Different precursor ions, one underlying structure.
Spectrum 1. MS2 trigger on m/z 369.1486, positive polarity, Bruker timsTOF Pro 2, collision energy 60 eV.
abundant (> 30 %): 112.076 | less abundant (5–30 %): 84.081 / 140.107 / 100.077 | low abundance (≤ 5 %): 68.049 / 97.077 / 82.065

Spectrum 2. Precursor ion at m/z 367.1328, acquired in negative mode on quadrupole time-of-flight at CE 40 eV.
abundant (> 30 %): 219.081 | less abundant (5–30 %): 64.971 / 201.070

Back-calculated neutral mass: 368.1413 from 369.1486 as [M+H]+; 368.1401 from 367.1328 as [M-H]-.
formula: C17H24N2O5S
fragments: from the [M-H]- precursor, 219.081 C8H15N2O3S-; 201.070 C8H13N2O2S-; 64.971 HO2S-
smiles: Cc1cc(C(=O)O)cc(S(=O)(=O)NCC2(N3CCOCC3)CC2)c1C
